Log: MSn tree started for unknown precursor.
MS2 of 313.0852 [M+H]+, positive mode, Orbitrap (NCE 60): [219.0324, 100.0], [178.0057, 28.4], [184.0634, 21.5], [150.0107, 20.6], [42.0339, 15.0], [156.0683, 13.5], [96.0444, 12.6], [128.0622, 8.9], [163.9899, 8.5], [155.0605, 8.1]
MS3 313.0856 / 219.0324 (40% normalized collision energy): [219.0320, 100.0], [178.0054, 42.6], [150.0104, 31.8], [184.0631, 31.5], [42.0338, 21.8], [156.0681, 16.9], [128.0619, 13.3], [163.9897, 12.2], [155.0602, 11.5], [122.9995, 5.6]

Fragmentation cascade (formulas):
C16H14ClN4O+, minus C5H6N2 gives C11H8ClN2O+
FORMULA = C16H13ClN4O
SMILES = Cn1cc(C(=O)Nc2ccncc2)c(-c2ccccc2Cl)n1
